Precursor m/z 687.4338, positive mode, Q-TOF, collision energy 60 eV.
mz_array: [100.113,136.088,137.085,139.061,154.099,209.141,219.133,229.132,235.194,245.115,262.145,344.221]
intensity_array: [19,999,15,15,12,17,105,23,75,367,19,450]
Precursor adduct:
[2M+H]+
Molecular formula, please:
C17H25N7O
Report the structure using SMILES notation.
c12nnc(Cn3cc(NC(=O)NC4CC4CCC)cn3)n1CCCC2
